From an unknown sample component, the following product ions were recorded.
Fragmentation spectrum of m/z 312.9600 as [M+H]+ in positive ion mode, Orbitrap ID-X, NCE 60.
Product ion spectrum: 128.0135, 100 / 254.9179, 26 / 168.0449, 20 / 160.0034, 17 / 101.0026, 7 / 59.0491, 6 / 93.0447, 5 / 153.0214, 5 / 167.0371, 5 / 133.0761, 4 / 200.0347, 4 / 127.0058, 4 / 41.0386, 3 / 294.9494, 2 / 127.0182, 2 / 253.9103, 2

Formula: C8H10ClIN2O
Rdbe: 4
Smiles: CC(CO)Nc1cc(I)c(Cl)cn1
